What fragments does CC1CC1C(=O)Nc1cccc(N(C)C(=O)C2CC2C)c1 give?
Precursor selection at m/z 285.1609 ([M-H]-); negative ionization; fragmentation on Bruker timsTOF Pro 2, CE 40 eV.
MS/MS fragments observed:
m/z;Height
106.054;77
119.061;182
121.077;999
187.051;25
201.105;57
203.119;409
285.161;87
